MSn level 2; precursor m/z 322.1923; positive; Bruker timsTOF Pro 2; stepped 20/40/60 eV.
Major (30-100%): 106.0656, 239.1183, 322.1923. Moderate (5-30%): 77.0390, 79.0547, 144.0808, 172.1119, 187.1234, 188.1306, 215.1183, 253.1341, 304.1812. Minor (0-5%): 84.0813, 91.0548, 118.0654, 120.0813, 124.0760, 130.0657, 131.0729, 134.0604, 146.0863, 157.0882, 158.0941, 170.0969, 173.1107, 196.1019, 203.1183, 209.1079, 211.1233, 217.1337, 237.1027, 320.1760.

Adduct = [M+H]+
Formula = C20H23N3O
Precursor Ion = C20H24N3O+
Fragments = 304.1812 C20H22N3+, 239.1183 C15H15N2O+, 106.0656 C7H8N+
Smiles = CCc1ccnc(C(=O)N2CC3CCCN3Cc3ccccc32)c1
